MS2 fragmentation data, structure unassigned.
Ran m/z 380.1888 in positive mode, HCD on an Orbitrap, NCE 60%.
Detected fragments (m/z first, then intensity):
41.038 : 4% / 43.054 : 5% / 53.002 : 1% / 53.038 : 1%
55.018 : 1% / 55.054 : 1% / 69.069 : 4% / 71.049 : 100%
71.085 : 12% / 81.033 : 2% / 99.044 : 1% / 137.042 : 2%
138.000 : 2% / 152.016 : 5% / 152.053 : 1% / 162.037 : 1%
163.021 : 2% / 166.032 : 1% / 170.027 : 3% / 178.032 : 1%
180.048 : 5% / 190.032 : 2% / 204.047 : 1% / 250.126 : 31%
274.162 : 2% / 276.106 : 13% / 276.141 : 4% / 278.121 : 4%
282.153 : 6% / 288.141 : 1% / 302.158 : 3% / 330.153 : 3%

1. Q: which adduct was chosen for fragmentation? [M+H]+
2. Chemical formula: C20H29NO4S
3. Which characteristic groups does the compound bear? ester, amide, methoxy, thiophene
4. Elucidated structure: CCC(C)(C)C1CCc2c(sc(NC(=O)C3CCCO3)c2C(=O)OC)C1
